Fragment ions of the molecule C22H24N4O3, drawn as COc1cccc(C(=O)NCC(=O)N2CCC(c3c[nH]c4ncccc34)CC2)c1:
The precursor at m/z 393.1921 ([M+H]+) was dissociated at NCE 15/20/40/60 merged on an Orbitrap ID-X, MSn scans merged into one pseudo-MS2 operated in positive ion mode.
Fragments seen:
strong (>30%): 84.0807 135.0439 202.1341
medium (5-30%): 42.0338 55.0542 56.0494 119.0603 125.0595 192.0660
weak (<5%): 95.0490 185.1073 393.1928
